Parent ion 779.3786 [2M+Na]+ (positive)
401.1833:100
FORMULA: C23H26N2O3
INSTRUMENT: Bruker timsTOF Pro 2
COLLISION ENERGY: 40 eV
CCS: 267.4
